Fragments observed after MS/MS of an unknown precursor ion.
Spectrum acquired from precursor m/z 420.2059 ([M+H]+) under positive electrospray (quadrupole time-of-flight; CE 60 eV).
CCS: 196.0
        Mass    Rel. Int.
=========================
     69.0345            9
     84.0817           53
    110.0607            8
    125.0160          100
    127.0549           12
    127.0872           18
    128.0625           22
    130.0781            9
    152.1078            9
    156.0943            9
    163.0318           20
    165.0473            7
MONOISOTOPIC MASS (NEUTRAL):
419.1976
Any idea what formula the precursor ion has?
C22H31ClN3O3+
Which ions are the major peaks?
163.0318 C10H8Cl+, 128.0625 C10H8+, 127.0872 C6H11N2O+, 125.0160 C7H6Cl+, 84.0817 C5H10N+
Identify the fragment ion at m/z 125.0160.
C7H6Cl+
Assign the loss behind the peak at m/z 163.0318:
C12H23N3O3
Structurally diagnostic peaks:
125.0160 = chlorobenzyl, 84.0817 = tetrahydropyridinium (piperidine type)
Formula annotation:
C22H30ClN3O3
How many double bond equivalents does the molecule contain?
9
Please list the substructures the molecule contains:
amide; urea; benzene ring; piperidine; aryl chloride
Inferred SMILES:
O=C(NCC1(c2ccc(Cl)cc2)CCOCC1)NC1CCN(C(=O)C2CC2)CC1
